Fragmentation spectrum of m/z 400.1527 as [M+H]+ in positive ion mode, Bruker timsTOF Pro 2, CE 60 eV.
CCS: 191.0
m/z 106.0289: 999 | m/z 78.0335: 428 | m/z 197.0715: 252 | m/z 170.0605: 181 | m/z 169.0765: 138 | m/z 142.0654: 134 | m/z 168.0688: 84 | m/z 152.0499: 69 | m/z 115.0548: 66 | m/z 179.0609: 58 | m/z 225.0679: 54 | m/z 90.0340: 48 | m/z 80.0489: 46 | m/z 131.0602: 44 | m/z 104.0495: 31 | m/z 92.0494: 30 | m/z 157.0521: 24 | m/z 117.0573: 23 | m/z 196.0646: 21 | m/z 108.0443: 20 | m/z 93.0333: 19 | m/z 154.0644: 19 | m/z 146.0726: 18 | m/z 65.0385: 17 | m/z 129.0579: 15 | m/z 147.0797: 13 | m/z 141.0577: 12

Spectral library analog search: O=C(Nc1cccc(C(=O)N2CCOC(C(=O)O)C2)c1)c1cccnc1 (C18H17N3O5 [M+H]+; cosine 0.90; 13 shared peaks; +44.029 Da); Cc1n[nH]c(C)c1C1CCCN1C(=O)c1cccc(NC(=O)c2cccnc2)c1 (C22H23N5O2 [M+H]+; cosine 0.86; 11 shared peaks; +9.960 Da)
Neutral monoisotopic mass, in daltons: 399.1444
What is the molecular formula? C21H17N7O2
Tentative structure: n1(-c2cccc(NC(=O)c3cccc(NC(=O)c4cccnc4)c3)c2)nnnc1C
